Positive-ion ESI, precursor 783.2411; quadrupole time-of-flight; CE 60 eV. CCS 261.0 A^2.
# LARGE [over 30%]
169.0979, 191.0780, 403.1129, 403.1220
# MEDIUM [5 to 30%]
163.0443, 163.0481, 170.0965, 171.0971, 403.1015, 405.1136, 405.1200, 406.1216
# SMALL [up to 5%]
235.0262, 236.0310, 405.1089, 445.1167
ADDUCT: [2M+Na]+
FORMULA: C17H21ClN4O4
SMILES: c1(OC)c(Cl)cc(-c2noc(CCC(=O)N3CCC(N)C3)n2)cc1OC
